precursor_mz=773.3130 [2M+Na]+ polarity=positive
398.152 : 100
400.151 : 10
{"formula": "C19H25N3O3S", "instrument": "Bruker timsTOF Pro 2", "collision_energy": "20 eV", "ccs": "276.2"}
